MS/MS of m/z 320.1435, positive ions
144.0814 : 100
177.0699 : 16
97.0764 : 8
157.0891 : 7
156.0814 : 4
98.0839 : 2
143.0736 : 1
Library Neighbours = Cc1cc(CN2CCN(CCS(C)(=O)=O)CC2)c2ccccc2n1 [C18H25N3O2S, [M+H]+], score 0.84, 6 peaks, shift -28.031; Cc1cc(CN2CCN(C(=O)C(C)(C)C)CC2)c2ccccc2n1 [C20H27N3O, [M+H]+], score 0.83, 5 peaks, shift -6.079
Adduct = [M+H]+
Candidate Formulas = C16H21N3O2S (+2.4 ppm), C9H21F3N5O2P (-7.1 ppm), C17H22NO3P (+7.8 ppm); 43 CHNOPSFCl formulas within 10 ppm
Formula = C16H21N3O2S
Fragments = 157.0891 C11H11N+, 156.0814 C11H10N+, 144.0814 C10H10N+, 97.0764 C5H9N2+
Smiles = Cc1cc(CN2CCN(S(C)(=O)=O)CC2)c2ccccc2n1
Instrument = Bruker timsTOF Pro 2
Collision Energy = 40 eV
Ccs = 172.8
